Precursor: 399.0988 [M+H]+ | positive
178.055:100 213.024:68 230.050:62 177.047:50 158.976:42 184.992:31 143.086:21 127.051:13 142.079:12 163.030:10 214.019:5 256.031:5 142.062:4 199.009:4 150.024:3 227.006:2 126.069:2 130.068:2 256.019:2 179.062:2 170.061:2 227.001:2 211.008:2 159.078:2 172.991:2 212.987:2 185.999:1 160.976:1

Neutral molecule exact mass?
398.0912
Write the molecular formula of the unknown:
C17H20Cl2N4O3
Note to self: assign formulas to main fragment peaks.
230.050 C11H14Cl2N+, 213.024 C11H11Cl2+, 178.055 C11H11Cl+
Compound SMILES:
c1(Cl)cccc(Cl)c1C1CCN(C(=O)NCCN2C(=O)CNC2=O)CC1
MS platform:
Bruker timsTOF Pro 2
Collision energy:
40 eV
CCS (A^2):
195.5
